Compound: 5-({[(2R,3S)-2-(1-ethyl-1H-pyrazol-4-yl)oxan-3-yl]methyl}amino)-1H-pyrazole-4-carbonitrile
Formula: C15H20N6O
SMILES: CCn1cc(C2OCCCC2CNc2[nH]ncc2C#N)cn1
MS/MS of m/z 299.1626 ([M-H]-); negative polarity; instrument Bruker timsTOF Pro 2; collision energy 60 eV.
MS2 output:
157.052 34
119.037 181
106.029 999
92.026 101
65.015 84
Collision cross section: 173.3
